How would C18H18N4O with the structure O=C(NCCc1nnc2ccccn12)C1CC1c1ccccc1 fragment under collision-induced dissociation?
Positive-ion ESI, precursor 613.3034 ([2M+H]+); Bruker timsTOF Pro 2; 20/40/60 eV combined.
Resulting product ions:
127.0549[2] 145.0637[3] 146.0711[4] 146.0752[2] 163.0997[49] 307.1566[100]
